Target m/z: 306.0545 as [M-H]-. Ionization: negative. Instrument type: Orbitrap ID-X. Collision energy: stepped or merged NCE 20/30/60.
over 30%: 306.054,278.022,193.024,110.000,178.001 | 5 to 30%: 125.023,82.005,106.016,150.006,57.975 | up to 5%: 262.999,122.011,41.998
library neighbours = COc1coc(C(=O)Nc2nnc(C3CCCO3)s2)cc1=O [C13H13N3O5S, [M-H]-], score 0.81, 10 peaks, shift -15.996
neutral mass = 307.0627
formula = C13H13N3O4S
fragments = 278.022 C11H8N3O4S-; 125.023 C6H5O3-
neutral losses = C2H4 (ethylene) to 278.022
diagnostic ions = 41.998 = cyanate
smiles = c1(C2CCC2)nnc(NC(=O)c2cc(=O)c(OC)co2)s1
